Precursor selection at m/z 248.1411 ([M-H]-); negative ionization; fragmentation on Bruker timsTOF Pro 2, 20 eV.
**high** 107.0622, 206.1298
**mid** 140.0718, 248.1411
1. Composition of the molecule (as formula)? C13H19N3O2
2. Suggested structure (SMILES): CC(=O)NC(C(=O)Nc1cccc(C)n1)C(C)C
